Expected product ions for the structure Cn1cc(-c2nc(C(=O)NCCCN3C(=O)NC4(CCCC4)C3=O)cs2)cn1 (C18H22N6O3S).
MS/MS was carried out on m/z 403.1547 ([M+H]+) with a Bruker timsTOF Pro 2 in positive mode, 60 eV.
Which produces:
less abundant (5-30%)	96.0807 110.0599 139.0869 167.1184
abundant (above 30% of base peak)	120.0560 164.0284 192.0231
